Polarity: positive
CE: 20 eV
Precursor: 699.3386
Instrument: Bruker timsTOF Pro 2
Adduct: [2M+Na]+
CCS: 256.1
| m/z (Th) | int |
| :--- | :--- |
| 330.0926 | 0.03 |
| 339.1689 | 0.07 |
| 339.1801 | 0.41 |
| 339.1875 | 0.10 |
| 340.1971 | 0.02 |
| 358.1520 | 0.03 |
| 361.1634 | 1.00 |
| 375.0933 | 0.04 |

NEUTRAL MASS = 338.1743
FORMULA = C19H22N4O2
SMILES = CN(C)C(=O)N1CCN(C(=O)c2cncc(-c3ccccc3)c2)CC1
